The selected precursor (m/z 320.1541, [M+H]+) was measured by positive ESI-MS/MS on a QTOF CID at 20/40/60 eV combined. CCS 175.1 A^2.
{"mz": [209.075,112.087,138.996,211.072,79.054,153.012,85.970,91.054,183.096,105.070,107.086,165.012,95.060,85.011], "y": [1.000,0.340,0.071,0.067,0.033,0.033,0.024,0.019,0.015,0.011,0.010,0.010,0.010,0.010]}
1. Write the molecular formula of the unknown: C15H21N5OS
2. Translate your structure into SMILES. O=C(NCCn1cccn1)Nc1nc2c(s1)CCCCCC2
